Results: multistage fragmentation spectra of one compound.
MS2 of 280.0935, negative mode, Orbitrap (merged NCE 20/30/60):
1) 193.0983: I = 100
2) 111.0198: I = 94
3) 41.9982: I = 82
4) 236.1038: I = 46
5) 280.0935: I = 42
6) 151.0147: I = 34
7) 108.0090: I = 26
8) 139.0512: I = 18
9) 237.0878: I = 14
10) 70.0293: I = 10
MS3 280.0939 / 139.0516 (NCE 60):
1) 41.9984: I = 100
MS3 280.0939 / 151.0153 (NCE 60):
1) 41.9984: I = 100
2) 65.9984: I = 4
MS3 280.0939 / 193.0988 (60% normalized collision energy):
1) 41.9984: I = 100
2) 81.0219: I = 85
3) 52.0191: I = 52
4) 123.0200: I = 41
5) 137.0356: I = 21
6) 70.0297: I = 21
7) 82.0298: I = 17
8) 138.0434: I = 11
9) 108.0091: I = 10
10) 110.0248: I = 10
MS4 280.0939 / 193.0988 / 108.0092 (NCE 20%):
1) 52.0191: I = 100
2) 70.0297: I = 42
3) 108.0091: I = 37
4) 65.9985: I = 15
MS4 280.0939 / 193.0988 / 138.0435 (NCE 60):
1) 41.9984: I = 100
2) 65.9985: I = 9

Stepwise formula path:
C12H14N3O5-, minus C6H11NO2 gives C6H3N2O3-
Question: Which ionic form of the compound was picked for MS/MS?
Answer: [M-H]-
Question: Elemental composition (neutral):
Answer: C12H15N3O5
Question: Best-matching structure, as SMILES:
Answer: O=C(O)CN(CC1CC1)C(=O)Cn1ccc(=O)[nH]c1=O
